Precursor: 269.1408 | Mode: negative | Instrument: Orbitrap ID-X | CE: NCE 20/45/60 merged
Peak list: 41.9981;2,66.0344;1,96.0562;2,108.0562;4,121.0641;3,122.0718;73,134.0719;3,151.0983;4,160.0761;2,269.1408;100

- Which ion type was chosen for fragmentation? [M-H]-
- Write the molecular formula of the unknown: C15H18N4O
- Translate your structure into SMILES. n1c(C2CCN(C(=O)c3ccccc3C)C2)n[nH]c1C
- Name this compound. 5-methyl-3-[1-(2-methylbenzoyl)pyrrolidin-3-yl]-1H-1,2,4-triazole
